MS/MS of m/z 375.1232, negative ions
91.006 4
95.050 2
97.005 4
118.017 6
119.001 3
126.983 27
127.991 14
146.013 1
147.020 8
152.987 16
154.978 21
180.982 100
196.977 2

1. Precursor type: [M-H]-
2. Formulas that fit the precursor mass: C18H21ClN4O3 (+0.7 ppm), C16H25O8P (+4.7 ppm), C16H18ClFN8 (-5.9 ppm), C14H17ClN10O (+7.8 ppm), C22H21N2O2P (-9.5 ppm); 123 CHNOPSFCl formulas within 10 ppm
3. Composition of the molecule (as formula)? C18H21ClN4O3
4. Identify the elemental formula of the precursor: C18H20ClN4O3-
5. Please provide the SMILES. O=C(NCc1nc(C2CC2)no1)c1cnc(OC2CCCCC2)c(Cl)c1
6. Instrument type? Bruker timsTOF Pro 2
7. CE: 60 eV
8. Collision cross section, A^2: 204.7
